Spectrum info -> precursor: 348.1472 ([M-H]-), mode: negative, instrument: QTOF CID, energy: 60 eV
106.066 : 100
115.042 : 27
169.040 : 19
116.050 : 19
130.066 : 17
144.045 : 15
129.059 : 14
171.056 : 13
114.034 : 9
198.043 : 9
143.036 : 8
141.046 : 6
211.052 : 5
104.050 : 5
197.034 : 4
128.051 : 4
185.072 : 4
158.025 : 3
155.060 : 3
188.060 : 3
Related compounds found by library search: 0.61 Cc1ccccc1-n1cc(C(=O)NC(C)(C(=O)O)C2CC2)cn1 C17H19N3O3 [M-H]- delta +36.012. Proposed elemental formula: C19H19N5O2. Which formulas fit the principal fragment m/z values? 169.040 C10H5N2O-; 115.042 C8H5N-; 106.066 C7H8N-. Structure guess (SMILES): Cc1ccc(NC(=O)CN(C)C(=O)c2cccc(-n3ccnn3)c2)cc1. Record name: 2-{N-methyl-1-[3-(1H-1,2,3-triazol-1-yl)phenyl]formamido}-N-(4-methylphenyl)acetamide.
